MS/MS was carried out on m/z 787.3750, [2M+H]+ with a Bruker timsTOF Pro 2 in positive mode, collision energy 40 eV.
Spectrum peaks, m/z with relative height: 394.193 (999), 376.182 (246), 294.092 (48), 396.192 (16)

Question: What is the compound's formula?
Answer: C18H27N5O3S
Question: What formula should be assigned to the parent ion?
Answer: C36H55N10O6S2+
